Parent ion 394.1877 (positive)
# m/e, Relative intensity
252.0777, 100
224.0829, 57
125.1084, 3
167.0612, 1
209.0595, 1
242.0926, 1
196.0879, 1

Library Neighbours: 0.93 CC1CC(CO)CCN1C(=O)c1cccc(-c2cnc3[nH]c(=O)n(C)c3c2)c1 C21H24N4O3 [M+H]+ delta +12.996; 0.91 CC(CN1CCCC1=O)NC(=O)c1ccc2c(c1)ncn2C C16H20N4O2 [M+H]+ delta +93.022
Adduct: [M+H]+
Formula: C21H23N5O3
Smiles: Cn1c(=O)[nH]c2ncc(-c3cccc(C(=O)N4CCCC(CC(N)=O)C4)c3)cc21
Name: 2-[1-(3-{1-methyl-2-oxo-1H,2H,3H-imidazo[4,5-b]pyridin-6-yl}benzoyl)piperidin-3-yl]acetamide
Instrument: Bruker timsTOF Pro 2
Collision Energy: 40 eV
Ccs: 205.5
